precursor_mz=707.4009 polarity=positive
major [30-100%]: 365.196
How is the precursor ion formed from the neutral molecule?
[2M+Na]+
Molecular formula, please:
C19H26N4O2
Instrument:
Bruker timsTOF Pro 2
Energy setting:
40 eV
Collision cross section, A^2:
284.1
